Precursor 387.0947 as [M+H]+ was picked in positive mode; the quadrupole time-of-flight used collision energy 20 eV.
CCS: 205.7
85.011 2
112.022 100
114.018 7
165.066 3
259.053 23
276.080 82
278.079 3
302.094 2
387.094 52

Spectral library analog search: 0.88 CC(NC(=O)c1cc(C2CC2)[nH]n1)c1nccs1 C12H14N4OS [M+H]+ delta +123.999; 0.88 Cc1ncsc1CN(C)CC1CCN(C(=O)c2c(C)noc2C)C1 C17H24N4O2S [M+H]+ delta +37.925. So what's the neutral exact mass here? 386.0871. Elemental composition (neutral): C18H18N4O2S2. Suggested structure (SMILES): CC(NC(=O)c1ccc(C(=O)NC(C)c2cncs2)cc1)c1cncs1.
